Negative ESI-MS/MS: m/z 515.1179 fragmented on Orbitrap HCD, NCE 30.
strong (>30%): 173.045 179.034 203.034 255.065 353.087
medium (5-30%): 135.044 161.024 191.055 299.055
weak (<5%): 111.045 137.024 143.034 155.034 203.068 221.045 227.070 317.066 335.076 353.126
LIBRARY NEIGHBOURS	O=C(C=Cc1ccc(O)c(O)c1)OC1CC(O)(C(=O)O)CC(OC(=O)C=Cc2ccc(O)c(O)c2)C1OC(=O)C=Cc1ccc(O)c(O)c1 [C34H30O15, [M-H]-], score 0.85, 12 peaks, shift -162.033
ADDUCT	[M-H]-
FORMULA	C25H24O12
PRECURSOR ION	C25H23O12-
DIAGNOSTIC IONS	191.055 = quinate; 179.034 = caffeate
CLASS	Organic oxygen compounds > Organooxygen compounds
NAME	1,4-Dicaffeoylquinic acid
SMILES	O=C(C=Cc1ccc(O)c(O)c1)OC1C(O)CC(OC(=O)C=Cc2ccc(O)c(O)c2)(C(=O)O)CC1O
MAIN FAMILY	Asteraceae
